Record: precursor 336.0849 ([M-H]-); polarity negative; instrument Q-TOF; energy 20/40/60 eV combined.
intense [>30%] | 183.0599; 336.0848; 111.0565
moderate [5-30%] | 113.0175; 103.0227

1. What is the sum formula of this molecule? C15H19N3O2S2
2. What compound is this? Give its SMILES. Cc1csc(CNC(=O)Cc2csc(NC(=O)C(C)C)n2)c1
3. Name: 2-methyl-N-[4-({[(4-methylthiophen-2-yl)methyl]carbamoyl}methyl)-1,3-thiazol-2-yl]propanamide
